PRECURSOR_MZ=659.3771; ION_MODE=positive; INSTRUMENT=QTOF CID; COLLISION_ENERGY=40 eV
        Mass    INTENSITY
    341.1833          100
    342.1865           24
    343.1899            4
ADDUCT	[2M+Na]+
FORMULA	C18H26N2O3
